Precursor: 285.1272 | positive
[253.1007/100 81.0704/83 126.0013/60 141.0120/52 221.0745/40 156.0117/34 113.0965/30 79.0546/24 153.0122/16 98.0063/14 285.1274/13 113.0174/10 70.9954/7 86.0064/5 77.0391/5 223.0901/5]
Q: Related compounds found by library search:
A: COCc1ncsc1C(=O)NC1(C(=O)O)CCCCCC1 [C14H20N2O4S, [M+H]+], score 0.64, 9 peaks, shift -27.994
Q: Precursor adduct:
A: [M+H]+
Q: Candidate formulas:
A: C11H14F2N6O (+0.7 ppm), C13H20N2O3S (+1.6 ppm), C11H22FO5P (+3.6 ppm), C16H16F4 (+3.9 ppm); 29 CHNOPSFCl formulas within 10 ppm
Q: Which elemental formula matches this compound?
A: C13H20N2O3S
Q: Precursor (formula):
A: C13H21N2O3S+
Q: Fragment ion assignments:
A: 253.1007 C12H17N2O2S+; 126.0013 C5H4NOS+; 81.0704 C6H9+
Q: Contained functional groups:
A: amide; methoxy; thiazole
Q: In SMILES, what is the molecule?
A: COCc1ncsc1C(=O)NC1CCCCC1OC
Q: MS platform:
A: Bruker timsTOF Pro 2
Q: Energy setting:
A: stepped 20/40/60 eV
Q: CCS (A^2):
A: 160.7
